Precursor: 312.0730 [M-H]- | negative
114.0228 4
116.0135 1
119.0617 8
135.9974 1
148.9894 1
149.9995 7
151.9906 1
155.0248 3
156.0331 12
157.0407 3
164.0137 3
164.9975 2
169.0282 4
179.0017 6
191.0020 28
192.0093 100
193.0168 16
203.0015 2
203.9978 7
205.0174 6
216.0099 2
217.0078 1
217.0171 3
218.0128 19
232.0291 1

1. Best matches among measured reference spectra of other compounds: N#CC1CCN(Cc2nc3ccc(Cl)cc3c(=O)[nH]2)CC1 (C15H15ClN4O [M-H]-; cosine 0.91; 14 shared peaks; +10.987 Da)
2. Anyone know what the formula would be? C14H14ClF2N3O
3. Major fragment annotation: 218.0128 C10H5ClN3O-; 192.0093 C9H5ClN2O-; 191.0020 C9H4ClN2O-
4. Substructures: tertiary amine, benzene ring, pyrrolidine, pyrimidine, aryl chloride
5. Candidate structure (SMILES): O=c1[nH]c(CN2CCCC2C(F)F)nc2ccc(Cl)cc12
6. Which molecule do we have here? 6-chloro-2-{[(2R)-2-(difluoromethyl)pyrrolidin-1-yl]methyl}-3,4-dihydroquinazolin-4-one
7. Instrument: Bruker timsTOF Pro 2
8. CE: 60 eV
9. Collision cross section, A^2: 167.5
